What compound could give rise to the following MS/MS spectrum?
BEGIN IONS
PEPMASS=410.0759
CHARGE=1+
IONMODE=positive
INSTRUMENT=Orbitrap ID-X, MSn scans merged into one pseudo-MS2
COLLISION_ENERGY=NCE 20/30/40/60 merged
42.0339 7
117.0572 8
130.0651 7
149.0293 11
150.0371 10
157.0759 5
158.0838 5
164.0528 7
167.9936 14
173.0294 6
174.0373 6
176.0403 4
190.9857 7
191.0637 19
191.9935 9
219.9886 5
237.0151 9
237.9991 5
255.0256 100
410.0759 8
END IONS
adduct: [M+H]+
formula: C18H20ClN3O2S2
name: N-[2-(4-CHLOROPHENYL)ETHYL]-2,5-DIMETHYL-4-(3-METHYL-1H-PYRAZOL-5-YL)THIOPHENE-3-SULFONAMIDE
smiles: Cc1cc(-c2c(C)sc(C)c2S(=O)(=O)NCCc2ccc(Cl)cc2)n[nH]1
